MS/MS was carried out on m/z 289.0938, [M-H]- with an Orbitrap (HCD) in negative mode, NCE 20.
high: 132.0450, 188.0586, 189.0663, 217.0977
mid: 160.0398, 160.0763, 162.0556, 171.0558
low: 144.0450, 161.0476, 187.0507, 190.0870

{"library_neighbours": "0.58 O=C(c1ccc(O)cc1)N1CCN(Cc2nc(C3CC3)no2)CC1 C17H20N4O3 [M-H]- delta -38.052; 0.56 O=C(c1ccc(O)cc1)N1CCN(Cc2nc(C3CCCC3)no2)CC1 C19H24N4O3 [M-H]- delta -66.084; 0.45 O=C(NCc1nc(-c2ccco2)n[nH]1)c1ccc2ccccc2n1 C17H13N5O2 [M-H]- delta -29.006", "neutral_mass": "290.1015", "formula": "C13H14N4O4", "fragments": "162.0556 C9H8NO2-; 144.0450 C9H6NO-; 132.0450 C8H6NO-", "smiles": "CCOc1ccccc1NC(=O)c1cn(CC(=O)O)nn1"}
